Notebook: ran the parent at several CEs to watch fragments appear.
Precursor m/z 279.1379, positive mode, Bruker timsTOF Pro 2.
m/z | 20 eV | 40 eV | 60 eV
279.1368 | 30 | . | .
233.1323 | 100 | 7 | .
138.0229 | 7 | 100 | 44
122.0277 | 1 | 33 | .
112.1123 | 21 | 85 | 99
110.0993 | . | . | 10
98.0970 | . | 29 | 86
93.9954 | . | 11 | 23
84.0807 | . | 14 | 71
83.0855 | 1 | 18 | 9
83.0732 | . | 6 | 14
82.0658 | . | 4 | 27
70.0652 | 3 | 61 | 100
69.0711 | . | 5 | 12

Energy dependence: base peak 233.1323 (C10H21N2O2S+) at low CE -> 70.0652 (C4H8N+) at high CE.
- Which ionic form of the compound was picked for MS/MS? [M+H]+
- Major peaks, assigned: 233.1323 C10H21N2O2S+, 138.0229 C3H8NO3S+, 122.0277 C3H8NO2S+, 112.1123 C7H14N+, 98.0970 C6H12N+, 93.9954 CH4NO2S+, 84.0807 C5H10N+, 83.0855 C6H11+
- What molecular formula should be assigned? C11H22N2O4S
- Assigned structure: CCC1CCN(S(=O)(=O)N(C)C(C)C(=O)O)CC1
